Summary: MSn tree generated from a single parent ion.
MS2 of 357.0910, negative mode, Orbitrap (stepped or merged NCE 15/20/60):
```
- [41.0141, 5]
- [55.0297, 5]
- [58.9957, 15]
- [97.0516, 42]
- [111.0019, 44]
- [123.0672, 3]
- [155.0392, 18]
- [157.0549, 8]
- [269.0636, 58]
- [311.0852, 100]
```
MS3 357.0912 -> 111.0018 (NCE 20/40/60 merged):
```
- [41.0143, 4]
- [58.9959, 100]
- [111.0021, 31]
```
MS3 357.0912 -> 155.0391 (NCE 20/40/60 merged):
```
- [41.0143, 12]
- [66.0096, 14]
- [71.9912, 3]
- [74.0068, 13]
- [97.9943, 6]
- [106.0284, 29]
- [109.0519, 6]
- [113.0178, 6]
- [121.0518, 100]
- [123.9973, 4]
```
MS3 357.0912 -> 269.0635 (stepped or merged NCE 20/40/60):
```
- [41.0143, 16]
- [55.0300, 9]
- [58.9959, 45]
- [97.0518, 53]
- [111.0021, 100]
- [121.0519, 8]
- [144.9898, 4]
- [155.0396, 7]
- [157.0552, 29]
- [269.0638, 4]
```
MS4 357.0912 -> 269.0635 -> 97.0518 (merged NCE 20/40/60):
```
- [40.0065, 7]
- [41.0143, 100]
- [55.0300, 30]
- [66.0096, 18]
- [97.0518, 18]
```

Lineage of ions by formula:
C11H17N8O2S2- -(C7H14N6O2S)-> C4H3N2S-
C11H17N8O2S2- -(C6H10N4O2S)-> C5H7N4S-
C11H17N8O2S2- -(C2H4N2O2)-> C9H13N6S2- -(C6H8N2S2)-> C3H5N4-
1. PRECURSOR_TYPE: [M+HCOO]-
2. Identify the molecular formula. C10H16N8S2
3. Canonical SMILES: CN=C(NC#N)NCCSCc1csc(N=C(N)N)n1
4. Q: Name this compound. Tiotidine
